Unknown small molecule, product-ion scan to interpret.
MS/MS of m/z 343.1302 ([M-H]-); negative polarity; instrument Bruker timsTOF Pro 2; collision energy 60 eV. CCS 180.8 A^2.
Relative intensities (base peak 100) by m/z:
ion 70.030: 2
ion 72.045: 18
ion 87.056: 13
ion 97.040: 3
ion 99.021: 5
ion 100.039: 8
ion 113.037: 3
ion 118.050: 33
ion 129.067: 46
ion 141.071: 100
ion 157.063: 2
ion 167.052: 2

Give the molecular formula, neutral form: C18H20N2O5. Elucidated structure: C(NC(=O)Cc1cccc2ccccc12)C(=O)NCC(C)(O)C(=O)O.
